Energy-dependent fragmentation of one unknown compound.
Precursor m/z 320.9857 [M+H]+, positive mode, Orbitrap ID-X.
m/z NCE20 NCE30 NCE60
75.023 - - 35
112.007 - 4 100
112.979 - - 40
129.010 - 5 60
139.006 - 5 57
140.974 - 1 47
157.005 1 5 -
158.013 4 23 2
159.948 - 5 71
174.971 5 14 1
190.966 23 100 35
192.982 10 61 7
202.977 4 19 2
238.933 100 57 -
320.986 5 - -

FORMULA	C11H10Cl2N2O3S
SMILES	S(=O)(=O)(c1cc(Cl)c(OC)cc1Cl)n1ccc(C)n1
